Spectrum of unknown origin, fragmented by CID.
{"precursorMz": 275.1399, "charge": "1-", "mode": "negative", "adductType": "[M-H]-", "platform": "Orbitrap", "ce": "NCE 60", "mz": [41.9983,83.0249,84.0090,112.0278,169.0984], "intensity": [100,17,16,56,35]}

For [M-H]- the neutral molecule weighs 275.1399 + 1.0073 = 276.1472.
5 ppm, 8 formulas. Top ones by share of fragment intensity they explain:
C15H20N2O3 -0.8 ppm, 100%
C9H21N6O2P +3.0 ppm, 100%
C8H17FN8O2 +4.8 ppm, 100%
Equal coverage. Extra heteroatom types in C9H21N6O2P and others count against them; C15H20N2O3 stands (-0.8 ppm, RDBE 7).
Diagnostic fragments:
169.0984 C8H13N2O2-, loss of C7H6O
112.0278 C4H4N2O2-, loss of C11H15O
84.0090 C3H2NO2-, loss of C12H17NO
83.0249 C3H3N2O-, loss of C12H16O2
41.9983 CNO-, loss of C14H19NO2; cyanate
Rough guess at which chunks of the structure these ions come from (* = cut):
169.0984 *C1NC(=O)C(CC(C)C)NC1=O
112.0278 *C1NC(=O)C(*)NC1=O
Here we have cyclo(L-Tyr-L-Leu), C15H20N2O3, whose SMILES is c1(O)ccc(CC2NC(=O)C(CC(C)C)NC2=O)cc1.
Stereo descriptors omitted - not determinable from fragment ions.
